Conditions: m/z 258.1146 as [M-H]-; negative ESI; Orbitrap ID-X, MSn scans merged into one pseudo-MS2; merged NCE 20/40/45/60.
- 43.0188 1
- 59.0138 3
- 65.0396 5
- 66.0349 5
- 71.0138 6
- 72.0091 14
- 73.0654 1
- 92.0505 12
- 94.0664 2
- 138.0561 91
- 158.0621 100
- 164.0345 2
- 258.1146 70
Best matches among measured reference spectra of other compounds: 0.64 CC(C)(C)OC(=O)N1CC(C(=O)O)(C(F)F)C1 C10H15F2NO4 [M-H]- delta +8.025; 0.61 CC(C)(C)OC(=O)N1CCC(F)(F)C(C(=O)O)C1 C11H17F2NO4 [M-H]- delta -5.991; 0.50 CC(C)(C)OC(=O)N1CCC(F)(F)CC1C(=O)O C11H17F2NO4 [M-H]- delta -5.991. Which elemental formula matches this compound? C12H18FNO4. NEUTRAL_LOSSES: C5H8O2 (a Boc group, as isobutene + CO2) to 158.0621. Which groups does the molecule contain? carboxylic acid; carbamate; piperidine; pyrrolidine. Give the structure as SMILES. CC(C)(C)OC(=O)N1C2CC(F)C(C2)C1C(=O)O.
